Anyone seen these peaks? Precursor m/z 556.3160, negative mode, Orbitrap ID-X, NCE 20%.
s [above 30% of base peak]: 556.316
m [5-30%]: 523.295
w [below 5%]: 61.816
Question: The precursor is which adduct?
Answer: [M-H]-
Question: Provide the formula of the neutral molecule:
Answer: C34H43N3O4
Question: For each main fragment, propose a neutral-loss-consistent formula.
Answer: 523.295 C34H39N2O3-
Question: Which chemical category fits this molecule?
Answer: Carboxylic acids and derivatives / Amino acids, peptides, and analogues
Question: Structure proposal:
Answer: Cc1cc(CCCC(CC(=O)NO)C(=O)NC(C(=O)NC(C)c2ccccc2)C(C)(C)C)ccc1-c1ccccc1
